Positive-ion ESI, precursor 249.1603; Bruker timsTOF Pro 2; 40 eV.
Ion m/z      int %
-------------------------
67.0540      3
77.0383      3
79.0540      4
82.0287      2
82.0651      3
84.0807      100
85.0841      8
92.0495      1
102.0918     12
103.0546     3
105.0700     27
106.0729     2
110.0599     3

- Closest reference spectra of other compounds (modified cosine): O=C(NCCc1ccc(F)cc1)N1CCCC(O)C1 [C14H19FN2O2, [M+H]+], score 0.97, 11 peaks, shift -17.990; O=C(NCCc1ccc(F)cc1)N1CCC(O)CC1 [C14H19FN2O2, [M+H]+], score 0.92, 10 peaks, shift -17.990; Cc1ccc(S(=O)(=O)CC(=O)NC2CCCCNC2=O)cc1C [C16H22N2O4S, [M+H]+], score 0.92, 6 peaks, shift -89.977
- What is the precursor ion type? [M+H]+
- Elemental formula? C14H20N2O2
- Main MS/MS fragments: 105.0700 C8H9+, 103.0546 C8H7+, 102.0918 C5H12NO+, 84.0807 C5H10N+, 82.0651 C5H8N+, 79.0540 C6H7+
- Key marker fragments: 84.0807 = tetrahydropyridinium (piperidine type); 77.0383 = phenyl
- Give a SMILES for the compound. O=C(NCCc1ccccc1)N1CCCC(O)C1
